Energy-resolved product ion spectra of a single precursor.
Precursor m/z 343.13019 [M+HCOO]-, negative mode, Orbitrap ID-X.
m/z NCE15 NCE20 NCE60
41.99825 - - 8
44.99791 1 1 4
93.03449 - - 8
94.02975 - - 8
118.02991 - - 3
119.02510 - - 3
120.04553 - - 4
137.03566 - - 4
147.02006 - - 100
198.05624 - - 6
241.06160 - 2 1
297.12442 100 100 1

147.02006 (C7H3N2O2-) becomes the base peak at high energy, while 297.12442 (C17H17N2O3-) holds that role at low energy.
{"fragments": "297.12442 C17H17N2O3-; 147.02006 C7H3N2O2-", "formula": "C17H18N2O3", "smiles": "c1ccc2c(c1)OC(C)(C)CC2NC(=O)c1cc[nH]c(=O)c1"}
